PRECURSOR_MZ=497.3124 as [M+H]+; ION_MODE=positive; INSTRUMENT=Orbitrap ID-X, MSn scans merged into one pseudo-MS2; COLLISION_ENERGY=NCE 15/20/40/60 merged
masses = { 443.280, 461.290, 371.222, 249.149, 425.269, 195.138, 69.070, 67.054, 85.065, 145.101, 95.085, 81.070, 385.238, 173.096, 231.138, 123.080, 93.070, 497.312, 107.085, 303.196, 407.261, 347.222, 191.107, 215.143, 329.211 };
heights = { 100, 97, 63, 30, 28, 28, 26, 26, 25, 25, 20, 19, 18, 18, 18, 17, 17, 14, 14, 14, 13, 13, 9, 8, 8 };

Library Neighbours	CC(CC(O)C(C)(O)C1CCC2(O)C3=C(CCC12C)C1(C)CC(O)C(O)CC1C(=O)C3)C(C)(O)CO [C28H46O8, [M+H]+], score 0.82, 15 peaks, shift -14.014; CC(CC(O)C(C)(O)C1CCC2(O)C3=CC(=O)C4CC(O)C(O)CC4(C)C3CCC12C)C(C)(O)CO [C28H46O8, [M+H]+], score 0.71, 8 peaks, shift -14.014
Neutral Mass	496.3036
Candidate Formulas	C26H48ClF2O2P (+0.5 ppm), C20H44N6O6S (+1.7 ppm), C27H44O8 (+3.0 ppm), C27H45ClN2O4 (-3.3 ppm); 55 CHNOPSFCl formulas within 5 ppm
Formula	C27H44O8
Np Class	Terpenoids; Steroids; Ecdysteroids
Smiles	CC12CC(O)C(O)CC1C(=O)C=C1C2CCC2(C)C(C(C)(O)C(O)CCC(C)(O)CO)CCC12O
Reported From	Vitex glabrata, Chenopodium quinoa, Vitex pinnata and others
